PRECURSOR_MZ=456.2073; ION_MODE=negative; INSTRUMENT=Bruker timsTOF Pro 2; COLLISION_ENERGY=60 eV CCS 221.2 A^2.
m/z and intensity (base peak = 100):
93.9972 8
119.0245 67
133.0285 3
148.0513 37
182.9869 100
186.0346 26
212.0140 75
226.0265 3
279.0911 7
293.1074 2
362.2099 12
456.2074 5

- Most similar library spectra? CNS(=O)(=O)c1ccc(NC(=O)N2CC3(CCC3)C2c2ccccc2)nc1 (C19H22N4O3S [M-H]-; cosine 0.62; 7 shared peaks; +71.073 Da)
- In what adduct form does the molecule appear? [M-H]-
- Elemental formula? C23H31N5O3S
- PRECURSOR_FORMULA: C23H30N5O3S-
- Which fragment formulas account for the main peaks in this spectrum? 362.2099 C22H26N4O-, 182.9869 C6H3N2O3S-, 148.0513 C7H6N3O-, 119.0245 C6H3N2O-, 93.9972 CH4NO2S-
- Translate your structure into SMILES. c1(NC(=O)N2CCN(Cc3ccccc3)C3(CCCCC3)C2)ccc(S(=O)(=O)NC)cn1
- What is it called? 1-benzyl-N-[5-(methylsulfamoyl)pyridin-2-yl]-1,4-diazaspiro[5.5]undecane-4-carboxamide
